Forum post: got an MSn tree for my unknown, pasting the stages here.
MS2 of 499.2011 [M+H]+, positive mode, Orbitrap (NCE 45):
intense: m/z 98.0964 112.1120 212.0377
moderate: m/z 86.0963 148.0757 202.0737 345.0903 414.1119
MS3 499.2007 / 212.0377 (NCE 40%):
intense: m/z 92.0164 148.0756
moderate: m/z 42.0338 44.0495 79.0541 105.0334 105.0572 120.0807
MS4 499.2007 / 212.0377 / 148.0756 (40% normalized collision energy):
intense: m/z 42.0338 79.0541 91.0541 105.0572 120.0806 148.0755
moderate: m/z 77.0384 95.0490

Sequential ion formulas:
C25H31N4O5S+, minus C16H21N3O2 gives C9H10NO3S+, minus O2S gives C9H10NO+
Molecular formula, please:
C25H30N4O5S
In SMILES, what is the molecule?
CN(C)S(=O)(=O)c1ccc(C(O)=C2C(=O)C(=O)N(CCN3CCCCC3)C2c2cccnc2)cc1
